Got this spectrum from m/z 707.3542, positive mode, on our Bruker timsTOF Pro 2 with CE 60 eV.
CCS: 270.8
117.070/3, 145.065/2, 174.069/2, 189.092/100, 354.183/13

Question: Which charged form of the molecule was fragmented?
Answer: [2M+H]+
Question: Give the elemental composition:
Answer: C20H23N3O3
Question: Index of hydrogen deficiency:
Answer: 11
Question: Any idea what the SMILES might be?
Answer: Cn1cc(C2CC2C(=O)NC(c2ccc3c(c2)OCCO3)C2CC2)cn1
